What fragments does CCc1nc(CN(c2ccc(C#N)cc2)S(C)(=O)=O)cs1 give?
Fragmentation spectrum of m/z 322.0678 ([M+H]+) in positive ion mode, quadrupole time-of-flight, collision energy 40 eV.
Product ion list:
70.9953[38]
126.0376[100] (C6H8NS+)
128.0333[5]
Ion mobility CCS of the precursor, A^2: 174.0
